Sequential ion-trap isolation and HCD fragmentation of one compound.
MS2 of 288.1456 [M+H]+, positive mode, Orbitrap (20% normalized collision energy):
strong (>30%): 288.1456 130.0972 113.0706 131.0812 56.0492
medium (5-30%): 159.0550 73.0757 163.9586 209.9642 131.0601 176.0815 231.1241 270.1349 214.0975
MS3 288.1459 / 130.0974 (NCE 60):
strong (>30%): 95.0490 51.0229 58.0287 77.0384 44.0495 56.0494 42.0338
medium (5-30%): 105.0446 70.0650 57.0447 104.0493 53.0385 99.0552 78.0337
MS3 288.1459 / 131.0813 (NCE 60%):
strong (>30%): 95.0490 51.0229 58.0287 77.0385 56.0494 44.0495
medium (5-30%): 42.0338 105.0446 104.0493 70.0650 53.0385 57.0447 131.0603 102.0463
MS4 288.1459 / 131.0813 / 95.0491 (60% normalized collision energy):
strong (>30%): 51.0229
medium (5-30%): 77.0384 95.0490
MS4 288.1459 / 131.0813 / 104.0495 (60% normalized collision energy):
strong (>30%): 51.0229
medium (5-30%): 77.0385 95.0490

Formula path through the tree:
C14H18N5O2+, minus C9H6N2O gives C5H12N3O+
1. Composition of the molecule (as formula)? C14H17N5O2
2. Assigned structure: c12ccc(CC(=O)N3CC(NC(=O)NC)C3)cc1[nH]nc2
